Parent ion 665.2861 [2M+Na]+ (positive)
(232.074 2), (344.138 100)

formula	C19H19N3O2
smiles	CCCc1nc(C(NC(=O)c2ccccc2)c2ccccc2)no1
instrument	Bruker timsTOF Pro 2
collision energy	40 eV
ccs	268.5
